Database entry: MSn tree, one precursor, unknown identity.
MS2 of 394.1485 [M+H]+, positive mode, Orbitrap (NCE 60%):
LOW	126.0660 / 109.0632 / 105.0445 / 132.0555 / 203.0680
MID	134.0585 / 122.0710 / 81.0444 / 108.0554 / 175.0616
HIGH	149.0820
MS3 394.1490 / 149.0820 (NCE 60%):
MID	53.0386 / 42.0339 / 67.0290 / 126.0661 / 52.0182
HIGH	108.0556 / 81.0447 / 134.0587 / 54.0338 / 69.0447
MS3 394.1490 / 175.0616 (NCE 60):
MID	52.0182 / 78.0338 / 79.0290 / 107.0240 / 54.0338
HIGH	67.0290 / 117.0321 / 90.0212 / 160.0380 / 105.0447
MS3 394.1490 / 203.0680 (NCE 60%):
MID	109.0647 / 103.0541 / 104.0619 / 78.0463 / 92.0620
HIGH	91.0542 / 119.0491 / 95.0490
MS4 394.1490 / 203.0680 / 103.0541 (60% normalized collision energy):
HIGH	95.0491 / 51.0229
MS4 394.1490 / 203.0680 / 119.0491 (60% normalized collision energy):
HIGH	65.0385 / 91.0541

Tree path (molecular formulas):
C18H19F3N5O2+, minus C11H10F3NO2 gives C7H9N4+
C18H19F3N5O2+, minus C10H12F3NO gives C8H7N4O+
C18H19F3N5O2+, minus C8H9N5O gives C10H10F3O+, minus C2H3F3O gives C8H7+
C18H19F3N5O2+, minus C8H9N5O gives C10H10F3O+, minus C2H3F3 gives C8H7O+
1. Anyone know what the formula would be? C18H18F3N5O2
2. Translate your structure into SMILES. Cc1cc2nccc(NC(=O)NCc3ccc(COCC(F)(F)F)cc3)n2n1
3. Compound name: 3-{2-methylpyrazolo[1,5-a]pyrimidin-7-yl}-1-({4-[(2,2,2-trifluoroethoxy)methyl]phenyl}methyl)urea
